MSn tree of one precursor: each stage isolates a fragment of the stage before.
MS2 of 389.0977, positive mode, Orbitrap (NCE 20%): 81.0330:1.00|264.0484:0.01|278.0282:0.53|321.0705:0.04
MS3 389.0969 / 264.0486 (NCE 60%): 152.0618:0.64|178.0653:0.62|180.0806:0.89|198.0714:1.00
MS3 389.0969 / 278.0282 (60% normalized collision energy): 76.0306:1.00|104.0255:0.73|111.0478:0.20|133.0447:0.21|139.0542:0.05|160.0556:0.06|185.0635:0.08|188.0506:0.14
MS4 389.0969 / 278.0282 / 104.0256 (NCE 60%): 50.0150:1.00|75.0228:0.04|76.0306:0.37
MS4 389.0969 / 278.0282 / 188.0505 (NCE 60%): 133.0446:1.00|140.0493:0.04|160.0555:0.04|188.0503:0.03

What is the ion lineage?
C19H18FN2O4S+, minus C6H9NO gives C13H9FNO3S+, minus C6H5FNO2S gives C7H4O+
Which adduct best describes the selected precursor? [M+H]+. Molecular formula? C19H17FN2O4S. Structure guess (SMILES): c1ccc(CN(C)C(=O)c2cccc(S(=O)(=O)Nc3ccccc3F)c2)o1.
